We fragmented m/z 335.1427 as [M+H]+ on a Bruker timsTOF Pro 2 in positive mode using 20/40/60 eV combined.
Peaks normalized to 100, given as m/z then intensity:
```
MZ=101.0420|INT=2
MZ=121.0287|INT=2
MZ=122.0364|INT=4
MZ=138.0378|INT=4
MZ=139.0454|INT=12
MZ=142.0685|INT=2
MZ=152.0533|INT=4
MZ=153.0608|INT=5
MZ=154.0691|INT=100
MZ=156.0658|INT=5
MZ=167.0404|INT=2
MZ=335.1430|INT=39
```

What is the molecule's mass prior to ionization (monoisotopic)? 334.1351
Formula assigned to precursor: C17H23N2O3S+
For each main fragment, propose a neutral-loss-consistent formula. 154.0691 C8H12NS+, 153.0608 C8H11NS+, 139.0454 C7H9NS+
What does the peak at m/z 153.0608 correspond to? C8H11NS+
To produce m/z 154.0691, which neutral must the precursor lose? C9H11NO3
What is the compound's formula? C17H22N2O3S
How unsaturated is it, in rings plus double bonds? 8
Which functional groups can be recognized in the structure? amide, methoxy, benzene ring, thiazole
SMILES: CCc1nc(CCNC(=O)COc2ccccc2OC)sc1C
